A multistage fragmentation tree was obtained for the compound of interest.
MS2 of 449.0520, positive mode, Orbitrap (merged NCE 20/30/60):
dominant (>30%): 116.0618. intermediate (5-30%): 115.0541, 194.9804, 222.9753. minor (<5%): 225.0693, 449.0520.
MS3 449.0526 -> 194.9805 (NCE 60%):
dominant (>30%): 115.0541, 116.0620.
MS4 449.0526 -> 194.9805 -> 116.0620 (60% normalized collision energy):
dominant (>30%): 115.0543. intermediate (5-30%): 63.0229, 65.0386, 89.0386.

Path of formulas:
C20H22BrN2O3S+ -(C11H14N2O3S)-> C9H8Br+ -(Br)-> C9H8+
{"adduct": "[M+H]+", "formula": "C20H21BrN2O3S", "smiles": "c12ccccc1CN(C(=O)C1(c3cccc(Br)c3)CC1)CCN2S(C)(=O)=O"}
